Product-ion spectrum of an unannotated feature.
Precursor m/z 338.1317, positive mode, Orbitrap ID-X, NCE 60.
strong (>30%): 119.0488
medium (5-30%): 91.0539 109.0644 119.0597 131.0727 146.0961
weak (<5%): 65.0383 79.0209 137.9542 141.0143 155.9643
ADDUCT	[M+H]+
FORMULA	C19H19N3OS
SMILES	Cc1cc(C)cc(C)c1-c1nnc(NC(=O)c2cccc(C)c2)s1
